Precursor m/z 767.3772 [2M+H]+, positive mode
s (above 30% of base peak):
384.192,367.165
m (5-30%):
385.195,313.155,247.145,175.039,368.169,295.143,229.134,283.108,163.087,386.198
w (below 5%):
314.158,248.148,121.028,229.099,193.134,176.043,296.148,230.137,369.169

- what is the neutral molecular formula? C21H25N3O4
- Which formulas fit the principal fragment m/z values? 384.192 C21H26N3O4+, 367.165 C21H23N2O4+, 313.155 C18H21N2O3+, 247.145 C14H19N2O2+, 175.039 C10H7O3+
- Detected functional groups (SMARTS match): amide, aniline nitrogen, benzene ring
- What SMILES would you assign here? O1CCC(Nc2ccc(NC(=O)CCOc3ccccc3C(N)=O)cc2)CC1
- Instrument: Bruker timsTOF Pro 2
- Energy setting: stepped 20/40/60 eV
- CCS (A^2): 278.6
